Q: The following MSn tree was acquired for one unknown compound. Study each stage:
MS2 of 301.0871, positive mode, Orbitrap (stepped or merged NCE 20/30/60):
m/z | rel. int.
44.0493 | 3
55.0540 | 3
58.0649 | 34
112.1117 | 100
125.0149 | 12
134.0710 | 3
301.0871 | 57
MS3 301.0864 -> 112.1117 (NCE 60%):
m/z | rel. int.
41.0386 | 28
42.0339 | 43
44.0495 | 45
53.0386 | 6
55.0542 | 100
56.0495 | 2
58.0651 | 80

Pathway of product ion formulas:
C14H19Cl2N2O+ -(C7H5Cl2NO)-> C7H14N+
{"adduct": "[M+H]+", "formula": "C14H18Cl2N2O", "smiles": "O=C(CN1CCCCCC1)Nc1cc(Cl)ccc1Cl", "name": "2-(azepan-1-yl)-N-(2,5-dichlorophenyl)acetamide"}
